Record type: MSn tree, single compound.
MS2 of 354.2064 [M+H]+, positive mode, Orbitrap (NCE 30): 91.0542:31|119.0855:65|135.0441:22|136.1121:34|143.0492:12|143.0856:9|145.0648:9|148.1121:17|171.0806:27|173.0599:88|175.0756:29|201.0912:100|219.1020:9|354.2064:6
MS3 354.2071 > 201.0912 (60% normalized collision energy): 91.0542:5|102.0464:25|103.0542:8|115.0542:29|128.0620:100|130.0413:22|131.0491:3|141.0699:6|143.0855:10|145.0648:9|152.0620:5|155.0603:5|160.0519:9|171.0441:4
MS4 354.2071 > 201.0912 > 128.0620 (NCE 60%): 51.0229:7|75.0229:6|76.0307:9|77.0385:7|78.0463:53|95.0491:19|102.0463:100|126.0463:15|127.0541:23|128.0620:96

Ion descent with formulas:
C22H28NO3+ -(C9H15NO)-> C13H13O2+ -(C3H5O2)-> C10H8+
1. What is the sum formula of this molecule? C22H27NO3
2. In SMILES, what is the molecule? CC(CNCC1(c2ccc3c(c2)OCO3)CCOCC1)c1ccccc1
